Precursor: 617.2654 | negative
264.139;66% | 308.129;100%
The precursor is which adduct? [2M-H]-. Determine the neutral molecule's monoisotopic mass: 309.1365. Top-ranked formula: C19H19NO3. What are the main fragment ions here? 308.129 C19H18NO3-, 264.139 C18H18NO-. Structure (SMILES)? OC(=O)c1ccc(C(=O)NC(Cc2ccccc2)C2CC2)cc1. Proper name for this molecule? 4-[(1-cyclopropyl-2-phenylethyl)carbamoyl]benzoic acid. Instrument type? Bruker timsTOF Pro 2. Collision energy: 40 eV. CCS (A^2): 257.8.
